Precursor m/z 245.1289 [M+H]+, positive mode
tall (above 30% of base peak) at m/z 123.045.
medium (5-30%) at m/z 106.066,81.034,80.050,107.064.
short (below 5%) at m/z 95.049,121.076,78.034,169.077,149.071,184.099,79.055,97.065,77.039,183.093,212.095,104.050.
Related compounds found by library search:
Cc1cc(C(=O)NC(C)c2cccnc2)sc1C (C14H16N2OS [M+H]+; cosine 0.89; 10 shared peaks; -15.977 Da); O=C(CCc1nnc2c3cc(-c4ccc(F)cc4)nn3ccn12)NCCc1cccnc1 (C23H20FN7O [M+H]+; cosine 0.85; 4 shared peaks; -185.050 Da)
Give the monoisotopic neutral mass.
244.1212
Formulas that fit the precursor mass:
C14H16N2O2 (+1.8 ppm), C9H19F3N2S (-2.0 ppm), C12H21O3P (-4.9 ppm), C8H18F2N2O4 (-7.5 ppm), C7H13FN8O (+8.1 ppm); 12 CHNOPSFCl formulas within 10 ppm
Predicted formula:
C14H16N2O2
Resolved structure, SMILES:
Cc1cc(C(=O)NC(C)c2cccnc2)c(C)o1
MS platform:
Bruker timsTOF Pro 2
Energy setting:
40 eV
Collision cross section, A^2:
163.6
